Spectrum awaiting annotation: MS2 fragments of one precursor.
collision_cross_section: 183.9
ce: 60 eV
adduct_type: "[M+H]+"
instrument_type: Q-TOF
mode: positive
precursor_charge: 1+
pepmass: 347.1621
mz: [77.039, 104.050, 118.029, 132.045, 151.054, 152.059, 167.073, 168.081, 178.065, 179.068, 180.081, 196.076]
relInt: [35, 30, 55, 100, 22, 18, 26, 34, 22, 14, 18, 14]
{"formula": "C19H18N6O", "groups": "amide; benzene ring; imidazole", "smiles": "c1(NC(=O)c2ccc3c(c2)nnn3CC)cccc(Cn2ccnc2)c1"}
